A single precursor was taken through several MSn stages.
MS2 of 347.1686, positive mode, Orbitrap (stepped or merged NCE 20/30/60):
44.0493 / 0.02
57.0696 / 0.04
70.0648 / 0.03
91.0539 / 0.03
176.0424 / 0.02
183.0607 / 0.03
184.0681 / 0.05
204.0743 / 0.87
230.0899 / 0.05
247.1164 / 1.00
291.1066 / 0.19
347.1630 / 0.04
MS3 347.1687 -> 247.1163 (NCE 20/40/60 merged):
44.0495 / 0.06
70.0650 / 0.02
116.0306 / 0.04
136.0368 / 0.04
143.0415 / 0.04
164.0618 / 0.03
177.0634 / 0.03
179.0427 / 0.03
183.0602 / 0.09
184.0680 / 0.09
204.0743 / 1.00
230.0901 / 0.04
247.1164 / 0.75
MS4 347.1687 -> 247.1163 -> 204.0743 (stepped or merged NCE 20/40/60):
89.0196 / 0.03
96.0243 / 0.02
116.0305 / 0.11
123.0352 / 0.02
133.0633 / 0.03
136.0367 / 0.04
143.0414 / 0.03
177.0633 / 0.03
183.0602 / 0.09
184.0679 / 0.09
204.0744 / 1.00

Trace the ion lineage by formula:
C15H22F3N4O2+ -(C5H8O2)-> C10H14F3N4+ -(C2H5N)-> C8H9F3N3+
Adduct: [M+H]+
Formula: C15H21F3N4O2
Smiles: CC(C)(C)OC(=O)N1CCN(c2nc(C)cc(C(F)(F)F)n2)CC1
Name: tert-butyl 4-[4-methyl-6-(trifluoromethyl)pyrimidin-2-yl]piperazine-1-carboxylate
